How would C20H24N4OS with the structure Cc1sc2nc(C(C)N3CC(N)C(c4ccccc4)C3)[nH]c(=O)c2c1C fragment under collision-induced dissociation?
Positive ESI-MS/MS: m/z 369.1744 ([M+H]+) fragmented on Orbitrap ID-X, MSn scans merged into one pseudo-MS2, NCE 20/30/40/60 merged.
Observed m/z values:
- large [over 30%]: 68.0494 [C4H6N+], 189.1386 [C12H17N2+]
- medium [5 to 30%]: 56.0495 [C3H6N+], 91.0542 [C7H7+], 128.0620 [C10H8+], 129.0698 [C10H9+], 172.1121 [C12H14N+], 207.0587 [C10H11N2OS+], 369.1739 [C20H25N4OS+]
- small [up to 5%]: 115.0542 [C9H7+], 117.0699 [C9H9+], 132.0808 [C9H10N+]
